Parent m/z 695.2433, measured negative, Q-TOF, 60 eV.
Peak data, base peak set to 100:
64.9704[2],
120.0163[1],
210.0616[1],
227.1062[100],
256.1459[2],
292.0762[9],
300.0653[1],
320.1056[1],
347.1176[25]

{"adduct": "[2M-H]-", "formula": "C16H20N4O3S", "smiles": "Cc1cc(NC(=O)c2cc(S(=O)(=O)NC3CC3)ccc2C)n(C)n1"}
